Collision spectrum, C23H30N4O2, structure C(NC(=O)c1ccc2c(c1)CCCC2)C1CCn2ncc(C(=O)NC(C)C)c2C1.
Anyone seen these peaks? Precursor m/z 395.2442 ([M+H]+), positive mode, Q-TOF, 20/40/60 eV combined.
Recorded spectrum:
BIG PEAKS, 30-100%: 159.081 [C11H11O+] 318.161 [C20H20N3O+] 336.171 [C20H22N3O2+] 395.245 [C23H31N4O2+]. MID-SIZE PEAKS, 5-30%: 91.054 [C7H7+] 131.086 [C10H11+] 161.071 [C9H9N2O+] 290.130 [C18H16N3O+]. SMALL PEAKS, 0-5%: 106.065 [C7H8N+] 116.062 [C9H8+] 129.070 [C10H9+] 133.076 [C8H9N2+] 135.092 [C8H11N2+] 157.065 [C11H9O+] 179.082.
CCS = 201.2
